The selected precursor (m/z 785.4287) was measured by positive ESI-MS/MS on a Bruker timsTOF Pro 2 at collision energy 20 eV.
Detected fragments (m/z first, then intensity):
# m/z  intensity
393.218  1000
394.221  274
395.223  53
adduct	[2M+H]+
formula	C24H28N2O3
fragments	393.218 C24H29N2O3+
